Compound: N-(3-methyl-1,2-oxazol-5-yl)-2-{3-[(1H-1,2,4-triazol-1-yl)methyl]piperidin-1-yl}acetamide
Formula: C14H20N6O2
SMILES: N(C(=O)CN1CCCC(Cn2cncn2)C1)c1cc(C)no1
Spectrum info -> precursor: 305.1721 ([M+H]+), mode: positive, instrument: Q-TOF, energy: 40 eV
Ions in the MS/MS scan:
82.029	3	C4H4NO+
110.097	25	C7H12N+
136.087	21	C7H10N3+
179.130	100	C9H15N4+
